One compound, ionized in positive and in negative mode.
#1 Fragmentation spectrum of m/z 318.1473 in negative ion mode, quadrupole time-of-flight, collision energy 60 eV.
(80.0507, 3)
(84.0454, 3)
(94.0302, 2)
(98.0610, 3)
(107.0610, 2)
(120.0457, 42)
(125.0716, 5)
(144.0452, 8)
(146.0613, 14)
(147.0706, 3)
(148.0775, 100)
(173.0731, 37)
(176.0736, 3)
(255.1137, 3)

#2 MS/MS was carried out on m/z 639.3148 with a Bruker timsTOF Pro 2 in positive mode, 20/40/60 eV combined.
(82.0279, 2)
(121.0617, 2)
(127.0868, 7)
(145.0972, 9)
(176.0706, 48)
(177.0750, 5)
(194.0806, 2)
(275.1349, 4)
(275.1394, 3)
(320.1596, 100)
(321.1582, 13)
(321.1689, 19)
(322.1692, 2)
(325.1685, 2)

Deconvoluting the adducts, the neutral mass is 319.1546 from 318.1473 as [M-H]-, 319.1538 from 639.3148 as [2M+H]+.
{"formula": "C16H21N3O4", "fragments": "from the [M-H]- precursor, 173.0731 C10H9N2O-; 148.0775 C9H10NO-; 146.0613 C9H8NO-; 144.0452 C9H6NO-; 120.0457 C7H6NO-", "smiles": "NC(=O)C1(O)CCCN(C(=O)c2cc3c([nH]c2=O)CCCC3)C1", "name": "3-hydroxy-1-(2-oxo-1,2,5,6,7,8-hexahydroquinoline-3-carbonyl)piperidine-3-carboxamide"}
